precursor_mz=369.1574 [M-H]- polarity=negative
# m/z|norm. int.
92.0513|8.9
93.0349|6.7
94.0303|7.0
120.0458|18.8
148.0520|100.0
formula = C19H22N4O4
smiles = CCOC(=O)N1CCc2nn(CC(=O)NCc3ccccc3)c(=O)cc2C1
name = ethyl 2-[(benzylcarbamoyl)methyl]-3-oxo-2H,3H,5H,6H,7H,8H-pyrido[4,3-c]pyridazine-6-carboxylate
instrument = Bruker timsTOF Pro 2
collision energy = 60 eV
ccs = 196.5
